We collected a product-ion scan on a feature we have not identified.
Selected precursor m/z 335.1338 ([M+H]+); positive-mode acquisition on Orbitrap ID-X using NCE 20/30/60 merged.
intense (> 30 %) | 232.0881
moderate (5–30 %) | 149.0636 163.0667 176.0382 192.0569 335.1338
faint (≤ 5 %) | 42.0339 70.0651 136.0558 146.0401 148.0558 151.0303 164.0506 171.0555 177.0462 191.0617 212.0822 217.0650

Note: [M+H]+ assumed; M = 335.1338 - 1.0073 = 334.1265 Da.
For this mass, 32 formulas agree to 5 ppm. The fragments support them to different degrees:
C8H21ClF2N8S -0.4 ppm, 89%
C16H19FN4OS +0.5 ppm, 98%
C14H21F2N2O3P +2.2 ppm, 16%
C8H23FN6O3S2 +2.4 ppm, 74%
C13H17F3N4O3 +3.7 ppm, 16%
Most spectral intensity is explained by C16H19FN4OS; it sits at +0.5 ppm with RDBE 9.
How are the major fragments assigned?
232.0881 C12H11FN3O+, loss of C4H9NS
176.0382 C9H5FN2O+, loss of C7H15N2S
171.0555 C10H7N2O+, loss of C6H13FN2S
163.0667 C9H8FN2+, loss of C7H12N2OS
Each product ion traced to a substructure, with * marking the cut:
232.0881 *C(=O)Nc1ccc(-n2nc(C)cc2C)c(F)c1
What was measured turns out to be Cc1cc(C)n(-c2ccc(NC(=O)N3CCSCC3)cc2F)n1, i.e. C16H19FN4OS.
